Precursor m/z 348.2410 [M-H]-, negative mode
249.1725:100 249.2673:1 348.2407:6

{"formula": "C18H31N5O2", "smiles": "CC(C)CNC(=O)N1CCCC(CC(=O)Nc2cnn(C(C)C)c2)C1", "instrument": "Bruker timsTOF Pro 2", "collision_energy": "20 eV", "ccs": "192.8"}
